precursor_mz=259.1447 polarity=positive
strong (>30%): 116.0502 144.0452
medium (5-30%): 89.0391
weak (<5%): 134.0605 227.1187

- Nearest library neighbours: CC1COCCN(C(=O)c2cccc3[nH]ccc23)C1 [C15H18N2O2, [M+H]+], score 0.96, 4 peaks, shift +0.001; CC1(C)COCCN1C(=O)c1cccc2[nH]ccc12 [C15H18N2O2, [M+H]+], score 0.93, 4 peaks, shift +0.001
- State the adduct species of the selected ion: [M+H]+
- Determine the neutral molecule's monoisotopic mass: 258.1368
- Give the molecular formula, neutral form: C15H18N2O2
- Annotate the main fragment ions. 144.0452 C9H6NO+, 116.0502 C8H6N+
- Connectivity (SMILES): COCC1CCCN1C(=O)c1cccc2cc[nH]c12
- Instrument: Bruker timsTOF Pro 2
- Which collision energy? 40 eV
- Collision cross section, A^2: 158.2
